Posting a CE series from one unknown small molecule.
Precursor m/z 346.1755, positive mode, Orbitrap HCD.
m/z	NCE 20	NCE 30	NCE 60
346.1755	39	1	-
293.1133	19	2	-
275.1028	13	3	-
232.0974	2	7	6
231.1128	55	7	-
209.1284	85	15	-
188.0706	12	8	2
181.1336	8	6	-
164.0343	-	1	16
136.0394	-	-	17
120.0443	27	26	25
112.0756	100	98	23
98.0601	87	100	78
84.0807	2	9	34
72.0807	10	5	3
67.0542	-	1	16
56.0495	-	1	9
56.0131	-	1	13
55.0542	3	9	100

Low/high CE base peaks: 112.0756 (C6H10NO+) / 55.0542 (C4H7+).
Q: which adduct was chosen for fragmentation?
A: [M+H]+
Q: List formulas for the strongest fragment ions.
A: 275.1028 C14H15N2O4+, 231.1128 C13H15N2O2+, 209.1284 C11H17N2O2+, 188.0706 C11H10NO2+, 164.0343 C8H6NO3+, 136.0394 C7H6NO2+, 120.0443 C7H6NO+, 112.0756 C6H10NO+
Q: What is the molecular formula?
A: C18H23N3O4
Q: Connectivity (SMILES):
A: OC(=O)c1ccc(NC(=O)C2CCN(C(=O)N3CCCC3)CC2)cc1
